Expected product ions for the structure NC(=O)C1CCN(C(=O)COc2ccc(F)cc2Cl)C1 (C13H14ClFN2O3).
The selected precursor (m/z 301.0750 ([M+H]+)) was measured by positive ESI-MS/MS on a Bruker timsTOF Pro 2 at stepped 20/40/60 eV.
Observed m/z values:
  peak_mz rel. int.
-------------------
  70.0666      0.08
  83.0742      0.06
  86.0485      0.07
  95.0305      0.08
  98.0611      0.06
 111.0674      0.04
 112.0766      0.29
 114.0795      0.14
 127.0879      0.04
 128.9911      0.18
 131.0068      0.06
 138.0556      0.19
 156.0902      0.32
 156.9979      0.04
 159.0019      0.21
 228.0590      0.20
 256.0547      0.18
 283.0646      0.04
 284.0491      0.15
 301.0760      1.00
CCS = 165.2
